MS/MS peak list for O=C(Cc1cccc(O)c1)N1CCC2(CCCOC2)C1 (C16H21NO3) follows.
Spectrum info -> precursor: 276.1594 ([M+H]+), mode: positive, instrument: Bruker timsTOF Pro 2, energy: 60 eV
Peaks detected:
mz = 77.0392 79.0547 80.0498 82.0657 91.0548 96.0816 107.0498 124.1130 142.1234
norm. int. = 413 139 23 32 34 66 999 26 25
ann = [C6H5+] [C6H7+] [C5H6N+] [C5H8N+] [C7H7+] [C6H10N+] [C7H7O+] [C8H14N+] [C8H16NO+]
